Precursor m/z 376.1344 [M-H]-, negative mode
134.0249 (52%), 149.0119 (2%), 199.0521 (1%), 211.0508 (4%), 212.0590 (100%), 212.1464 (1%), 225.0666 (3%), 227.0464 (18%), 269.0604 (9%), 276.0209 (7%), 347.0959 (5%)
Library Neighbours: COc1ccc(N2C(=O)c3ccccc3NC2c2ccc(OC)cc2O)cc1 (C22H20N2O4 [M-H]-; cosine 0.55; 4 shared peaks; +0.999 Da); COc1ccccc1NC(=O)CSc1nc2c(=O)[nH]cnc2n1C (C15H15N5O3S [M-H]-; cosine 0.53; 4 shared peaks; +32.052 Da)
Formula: C18H23N3O4S
Smiles: CCOc1ccc(NC(=O)c2cccnc2)cc1S(=O)(=O)N(CC)CC
Instrument: Bruker timsTOF Pro 2
Collision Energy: 40 eV
Ccs: 191.9
